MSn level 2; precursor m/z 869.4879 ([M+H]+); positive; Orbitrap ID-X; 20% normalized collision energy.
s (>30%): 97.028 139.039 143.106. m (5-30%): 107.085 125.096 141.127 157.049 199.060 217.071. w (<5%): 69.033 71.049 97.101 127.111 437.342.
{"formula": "C45H72O16", "groups": "ester, alcohol, glycoside, steroid-type tetracycle", "smiles": "C1CC2(C)C(C3(C)CCC(C(C)(C)O)O3)C(O)CC2(C)C2CC(OC3OC(CO)C(O)C(O)C3O)C3C(C)(C)C(OC4OCC(OC(C)=O)C(O)C4OC(C)=O)CCC34CC124", "name": "Isoastragaloside I"}
